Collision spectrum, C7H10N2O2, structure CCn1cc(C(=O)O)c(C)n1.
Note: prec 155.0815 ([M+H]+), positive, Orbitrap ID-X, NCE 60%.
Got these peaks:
41.0259 29
42.0337 826
53.0384 73
54.0336 74
56.0492 740
66.0335 27 C4H4N+
68.0128 82
68.0364 24 C3H4N2+
81.0444 29 C4H5N2+
82.0285 27
83.0600 999 C4H7N2+
84.0440 41
95.0601 52 C5H7N2+
96.0678 45 C5H8N2+
109.0393 247 C5H5N2O+
127.0499 166 C5H7N2O2+
